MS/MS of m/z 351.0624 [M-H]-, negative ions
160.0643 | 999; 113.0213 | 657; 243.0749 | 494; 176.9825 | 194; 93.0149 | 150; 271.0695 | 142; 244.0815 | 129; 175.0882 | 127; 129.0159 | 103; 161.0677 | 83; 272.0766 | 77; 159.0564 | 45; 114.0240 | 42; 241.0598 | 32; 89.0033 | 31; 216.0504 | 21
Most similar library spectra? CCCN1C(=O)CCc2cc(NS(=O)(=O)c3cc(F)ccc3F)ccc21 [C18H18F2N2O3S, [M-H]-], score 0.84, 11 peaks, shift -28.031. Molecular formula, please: C16H14F2N2O3S. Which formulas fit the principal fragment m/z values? 176.9825 C6H3F2O2S-; 175.0882 C10H11N2O-; 160.0643 C9H8N2O-; 159.0564 C9H7N2O-; 113.0213 C6H3F2-; 93.0149 C6H2F-. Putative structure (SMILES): CN1C(=O)CCc2cc(NS(=O)(=O)c3cc(F)cc(F)c3)ccc21. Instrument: Bruker timsTOF Pro 2. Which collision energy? 60 eV. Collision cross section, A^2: 178.0.
